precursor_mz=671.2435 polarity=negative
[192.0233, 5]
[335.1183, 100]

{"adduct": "[2M-H]-", "formula": "C15H20N4O3S", "instrument": "Bruker timsTOF Pro 2", "collision_energy": "20 eV", "ccs": "278.5"}
